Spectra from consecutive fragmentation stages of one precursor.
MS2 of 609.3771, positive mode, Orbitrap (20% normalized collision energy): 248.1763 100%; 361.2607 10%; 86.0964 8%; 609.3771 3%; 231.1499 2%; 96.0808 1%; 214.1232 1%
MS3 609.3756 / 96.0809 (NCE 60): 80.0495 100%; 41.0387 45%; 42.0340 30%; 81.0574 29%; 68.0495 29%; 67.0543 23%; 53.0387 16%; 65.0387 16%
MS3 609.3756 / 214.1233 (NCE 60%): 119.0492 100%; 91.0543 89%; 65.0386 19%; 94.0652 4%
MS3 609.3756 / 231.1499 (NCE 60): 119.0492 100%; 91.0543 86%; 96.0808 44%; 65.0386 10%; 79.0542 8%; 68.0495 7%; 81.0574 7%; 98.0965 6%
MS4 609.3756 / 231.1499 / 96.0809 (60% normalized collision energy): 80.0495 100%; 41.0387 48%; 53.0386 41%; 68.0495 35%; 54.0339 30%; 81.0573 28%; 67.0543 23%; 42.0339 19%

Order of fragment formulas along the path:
C33H49N6O5+, minus C27H39N5O5 gives C6H10N+
C33H49N6O5+, minus C19H33N5O4 gives C14H16NO+
C33H49N6O5+, minus C19H30N4O4 gives C14H19N2O+, minus C8H9NO gives C6H10N+
1. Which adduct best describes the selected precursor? [M+H]+
2. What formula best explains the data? C33H48N6O5
3. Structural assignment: CCC(C)C(NC(=O)C(CC1CCCCC1)NC(=O)c1ccno1)C(=O)NCc1cccc(C(=O)N2CCC(CN)CC2)c1
